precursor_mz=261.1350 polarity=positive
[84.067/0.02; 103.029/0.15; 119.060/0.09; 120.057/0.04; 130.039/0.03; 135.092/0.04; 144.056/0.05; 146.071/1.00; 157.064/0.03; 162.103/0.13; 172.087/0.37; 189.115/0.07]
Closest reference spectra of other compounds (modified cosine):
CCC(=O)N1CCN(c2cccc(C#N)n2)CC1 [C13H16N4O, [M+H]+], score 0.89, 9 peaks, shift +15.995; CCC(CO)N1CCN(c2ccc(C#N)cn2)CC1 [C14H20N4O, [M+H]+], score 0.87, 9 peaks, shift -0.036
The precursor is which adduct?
[M+H]+
Formulas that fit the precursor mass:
C13H16N4O2 (+1.5 ppm), C8H19F3N4S (-2.0 ppm), C12H21ClN2O2 (-5.5 ppm), C7H18F2N4O4 (-7.3 ppm); 11 CHNOPSFCl formulas within 10 ppm
Identify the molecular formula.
C13H16N4O2
Elucidated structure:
C1CN(c2cccc(C#N)n2)CCN1C(=O)C(C)O
Which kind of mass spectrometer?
Bruker timsTOF Pro 2
Energy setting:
40 eV
CCS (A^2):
154.1
